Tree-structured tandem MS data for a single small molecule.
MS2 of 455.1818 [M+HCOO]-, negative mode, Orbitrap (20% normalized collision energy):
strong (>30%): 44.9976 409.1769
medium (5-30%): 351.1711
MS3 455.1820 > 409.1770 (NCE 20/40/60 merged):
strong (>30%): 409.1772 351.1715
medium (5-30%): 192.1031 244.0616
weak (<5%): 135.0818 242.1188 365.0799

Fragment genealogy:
C24H27N2O7- -(CH2O2)-> C23H25N2O5-
FORMULA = C23H26N2O5
SMILES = CC(C)c1ccc(OCC(=O)NCC2CC(=O)N(c3ccc4c(c3)OCO4)C2)cc1
